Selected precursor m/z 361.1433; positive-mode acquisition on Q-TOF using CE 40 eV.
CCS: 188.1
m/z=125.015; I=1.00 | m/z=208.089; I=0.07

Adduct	[M+H]+
Formula	C18H21ClN4O2
Smiles	COc1ccc(C(=O)NC2CCN(Cc3ccc(Cl)cc3)CC2)nn1
